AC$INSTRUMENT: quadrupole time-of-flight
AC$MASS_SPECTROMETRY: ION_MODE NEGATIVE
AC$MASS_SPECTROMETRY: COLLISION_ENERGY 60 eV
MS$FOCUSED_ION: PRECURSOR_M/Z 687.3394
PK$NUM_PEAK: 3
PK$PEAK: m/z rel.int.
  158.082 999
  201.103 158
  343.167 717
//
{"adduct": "[2M-H]-", "formula": "C19H24N2O4", "fragments": "343.167 C19H23N2O4-, 201.103 C12H13N2O-, 158.082 C7H12NO3-", "smiles": "CCc1cccc2c(CC(=O)NCC3(C(=O)O)CCOCC3)c[nH]c12", "name": "4-{[2-(7-ethyl-1H-indol-3-yl)acetamido]methyl}oxane-4-carboxylic acid"}
